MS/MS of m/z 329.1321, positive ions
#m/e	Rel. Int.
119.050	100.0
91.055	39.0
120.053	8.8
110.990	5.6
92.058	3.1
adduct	[M+H]+
formula	C18H20N2O2S
precursor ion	C18H21N2O2S+
rdbe	10
smiles	N1(C(=O)c2ccc(C)cc2)CCC(NC(=O)c2ccsc2)CC1
instrument	Bruker timsTOF Pro 2
collision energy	40 eV
ccs	182.3
